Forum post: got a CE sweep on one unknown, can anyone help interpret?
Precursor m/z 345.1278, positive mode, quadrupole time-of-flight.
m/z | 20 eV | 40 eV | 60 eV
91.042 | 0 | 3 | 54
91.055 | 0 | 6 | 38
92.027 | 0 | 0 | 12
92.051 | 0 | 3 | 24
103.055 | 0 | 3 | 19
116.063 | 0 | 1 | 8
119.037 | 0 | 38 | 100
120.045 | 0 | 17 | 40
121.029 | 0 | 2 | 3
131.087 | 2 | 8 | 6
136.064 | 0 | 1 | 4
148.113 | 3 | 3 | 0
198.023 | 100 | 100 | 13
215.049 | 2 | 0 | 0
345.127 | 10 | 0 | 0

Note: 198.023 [C8H8NO3S+] is the top peak at low CE, replaced by 119.037 [C7H5NO+] once the energy is high.
Question: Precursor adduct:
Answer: [M+H]+
Question: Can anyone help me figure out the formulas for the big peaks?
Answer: 198.023 C8H8NO3S+; 120.045 C7H6NO+; 119.037 C7H5NO+; 103.055 C8H7+; 92.051 C6H6N+; 91.055 C7H7+; 91.042 C6H5N+
Question: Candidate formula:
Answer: C18H20N2O3S
Question: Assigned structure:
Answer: CS(=O)(=O)Nc1ccc(C(=O)NCC2(c3ccccc3)CC2)cc1
